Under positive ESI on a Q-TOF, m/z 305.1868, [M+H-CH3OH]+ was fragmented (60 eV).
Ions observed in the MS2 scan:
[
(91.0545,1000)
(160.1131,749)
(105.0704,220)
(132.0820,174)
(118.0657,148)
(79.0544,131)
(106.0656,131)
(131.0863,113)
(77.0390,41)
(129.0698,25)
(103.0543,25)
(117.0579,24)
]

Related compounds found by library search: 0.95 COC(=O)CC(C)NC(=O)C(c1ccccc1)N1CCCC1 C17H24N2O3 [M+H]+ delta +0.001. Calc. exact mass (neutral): 336.2049. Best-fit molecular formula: C18H28N2O4. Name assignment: 1-[4-(2-hydroxy-2-methylpropyl)piperazin-1-yl]-2-[(3-methoxyphenyl)methoxy]ethan-1-one. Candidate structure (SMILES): C1CN(CC(C)(C)O)CCN1C(=O)COCc1cccc(OC)c1.
